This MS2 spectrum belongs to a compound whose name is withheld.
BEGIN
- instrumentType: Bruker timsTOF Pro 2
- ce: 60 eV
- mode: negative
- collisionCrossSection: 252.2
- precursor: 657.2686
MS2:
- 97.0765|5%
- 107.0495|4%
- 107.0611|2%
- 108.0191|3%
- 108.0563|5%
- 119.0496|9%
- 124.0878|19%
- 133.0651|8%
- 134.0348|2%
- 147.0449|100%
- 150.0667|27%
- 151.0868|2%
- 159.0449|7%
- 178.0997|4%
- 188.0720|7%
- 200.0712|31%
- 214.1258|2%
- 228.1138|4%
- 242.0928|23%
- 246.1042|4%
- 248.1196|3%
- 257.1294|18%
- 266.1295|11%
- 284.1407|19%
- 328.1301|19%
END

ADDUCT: [2M-H]-
FORMULA: C17H19N3O4
GROUPS: carboxylic acid, amide, benzene ring, pyrazole
SMILES: CC(C)(C(=O)O)n1cc(NC(=O)C2COc3ccccc3C2)cn1
